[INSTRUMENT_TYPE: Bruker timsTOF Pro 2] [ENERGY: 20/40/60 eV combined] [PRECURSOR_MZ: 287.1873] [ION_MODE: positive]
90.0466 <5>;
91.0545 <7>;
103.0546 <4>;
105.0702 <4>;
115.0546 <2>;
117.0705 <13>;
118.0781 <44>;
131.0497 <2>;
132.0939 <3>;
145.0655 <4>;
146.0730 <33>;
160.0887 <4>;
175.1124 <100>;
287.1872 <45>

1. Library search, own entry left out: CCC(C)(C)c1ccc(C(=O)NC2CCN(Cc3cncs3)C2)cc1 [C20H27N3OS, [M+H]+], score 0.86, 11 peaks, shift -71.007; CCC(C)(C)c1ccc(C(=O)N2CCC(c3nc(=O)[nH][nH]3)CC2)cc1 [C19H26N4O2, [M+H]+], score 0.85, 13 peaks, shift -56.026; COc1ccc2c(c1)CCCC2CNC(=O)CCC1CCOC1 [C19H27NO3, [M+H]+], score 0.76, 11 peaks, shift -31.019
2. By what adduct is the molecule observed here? [M+H]+
3. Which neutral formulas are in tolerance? C8H24ClFN8 (+1.3 ppm), C13H23FN4O2 (-1.7 ppm), C16H22N4O (+2.3 ppm), C15H27ClN2O (-4.1 ppm), C10H24F2N4O3 (-5.7 ppm); 11 CHNOPSFCl formulas within 10 ppm
4. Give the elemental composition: C16H22N4O
5. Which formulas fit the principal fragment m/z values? 175.1124 C12H15O+, 118.0781 C9H10+, 117.0705 C9H9+
6. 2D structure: CCn1cnnc1NC(=O)c1ccc(C(C)(C)CC)cc1
